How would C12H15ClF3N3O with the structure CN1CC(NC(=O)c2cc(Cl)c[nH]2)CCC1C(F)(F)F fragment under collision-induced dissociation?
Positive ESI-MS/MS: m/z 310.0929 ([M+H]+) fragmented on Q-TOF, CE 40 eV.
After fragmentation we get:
peakList = [(166.085,999,"C7H11F3N+"),(127.991,186,"C5H3ClNO+"),(138.053,53,"C5H7F3N+"),(112.038,36,"C3H5F3N+"),(99.995,25,"C4H3ClN+"),(97.089,23,"C6H11N+")]
Collision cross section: 166.9
